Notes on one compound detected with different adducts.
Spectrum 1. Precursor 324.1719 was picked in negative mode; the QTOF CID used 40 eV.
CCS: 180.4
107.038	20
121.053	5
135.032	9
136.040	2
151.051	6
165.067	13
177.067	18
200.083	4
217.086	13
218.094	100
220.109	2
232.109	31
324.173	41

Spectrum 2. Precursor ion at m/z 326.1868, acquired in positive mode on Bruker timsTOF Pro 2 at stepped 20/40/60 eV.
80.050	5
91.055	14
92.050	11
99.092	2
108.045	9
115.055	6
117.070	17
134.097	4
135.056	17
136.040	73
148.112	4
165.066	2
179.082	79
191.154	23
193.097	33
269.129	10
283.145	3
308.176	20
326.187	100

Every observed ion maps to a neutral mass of 325.1792 from 324.1719 as [M-H]-; 325.1795 from 326.1868 as [M+H]+.
- Chemical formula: C19H23N3O2
- For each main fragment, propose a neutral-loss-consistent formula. from the [M+H]+ precursor, 308.176 C19H22N3O+; 193.097 C10H13N2O2+; 191.154 C12H19N2+; 179.082 C9H11N2O2+; 136.040 C7H6NO2+
- 2D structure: Cc1cncc(C(=O)N2CCN(C)C(Cc3ccccc3)C2)c1O
- What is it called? 3-(3-benzyl-4-methylpiperazine-1-carbonyl)-5-methylpyridin-4-ol
